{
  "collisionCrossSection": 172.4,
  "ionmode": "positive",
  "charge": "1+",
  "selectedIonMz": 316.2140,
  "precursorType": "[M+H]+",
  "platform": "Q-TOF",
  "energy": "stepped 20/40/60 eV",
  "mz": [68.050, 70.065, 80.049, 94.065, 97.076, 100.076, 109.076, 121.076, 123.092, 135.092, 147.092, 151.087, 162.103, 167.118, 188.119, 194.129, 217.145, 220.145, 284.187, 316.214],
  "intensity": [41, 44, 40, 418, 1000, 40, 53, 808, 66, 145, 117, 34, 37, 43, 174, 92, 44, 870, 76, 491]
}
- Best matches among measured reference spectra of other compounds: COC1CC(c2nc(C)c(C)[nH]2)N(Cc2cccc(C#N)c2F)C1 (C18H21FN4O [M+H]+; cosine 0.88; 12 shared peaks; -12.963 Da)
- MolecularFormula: C17H25N5O
- Which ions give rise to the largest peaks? 220.145 C12H18N3O+, 121.076 C7H9N2+, 97.076 C5H9N2+
- How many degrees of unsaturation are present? 8
- Enter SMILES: CCc1ncc(CN2CC(OC)CC2c2nc(C)c(C)[nH]2)cn1
- Substance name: 5-{[(2S,4R)-2-(4,5-dimethyl-1H-imidazol-2-yl)-4-methoxypyrrolidin-1-yl]methyl}-2-ethylpyrimidine
